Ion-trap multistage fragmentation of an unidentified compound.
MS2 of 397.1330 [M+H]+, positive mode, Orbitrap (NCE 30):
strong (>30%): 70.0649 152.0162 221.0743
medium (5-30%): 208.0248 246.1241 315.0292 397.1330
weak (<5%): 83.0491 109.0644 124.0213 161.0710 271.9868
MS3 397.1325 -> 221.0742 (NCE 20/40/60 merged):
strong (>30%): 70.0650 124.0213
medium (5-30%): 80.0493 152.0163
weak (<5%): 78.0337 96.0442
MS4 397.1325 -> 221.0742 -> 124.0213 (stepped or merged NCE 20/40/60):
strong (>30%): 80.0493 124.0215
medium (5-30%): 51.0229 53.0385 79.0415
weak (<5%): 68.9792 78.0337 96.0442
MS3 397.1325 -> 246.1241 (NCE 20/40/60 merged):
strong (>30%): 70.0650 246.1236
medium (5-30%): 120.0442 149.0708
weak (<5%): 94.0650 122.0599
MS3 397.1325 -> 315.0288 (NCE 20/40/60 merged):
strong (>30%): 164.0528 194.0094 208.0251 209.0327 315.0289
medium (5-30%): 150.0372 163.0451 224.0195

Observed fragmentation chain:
C20H21N4O3S+ -(C9H8N2O2)-> C11H13N2OS+ -(C5H7NO)-> C6H6NS+
C20H21N4O3S+ -(C7H5NOS)-> C13H16N3O2+
Give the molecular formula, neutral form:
C20H20N4O3S
Output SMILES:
COc1ccccc1-c1noc(C2CCCN2C(=O)CSc2ccncc2)n1
Putative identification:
1-{2-[3-(2-METHOXYPHENYL)-1,2,4-OXADIAZOL-5-YL]PYRROLIDIN-1-YL}-2-(PYRIDIN-4-YLSULFANYL)ETHAN-1-ONE
